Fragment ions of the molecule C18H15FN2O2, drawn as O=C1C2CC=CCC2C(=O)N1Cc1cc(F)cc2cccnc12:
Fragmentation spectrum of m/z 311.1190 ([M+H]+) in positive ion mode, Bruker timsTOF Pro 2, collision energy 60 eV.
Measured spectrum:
strong (>30%): 160.0563 [C10H7FN+]
medium (5-30%): 133.0455 140.0502 134.0420 159.0487 [C10H6FN+]
CCS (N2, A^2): 164.8
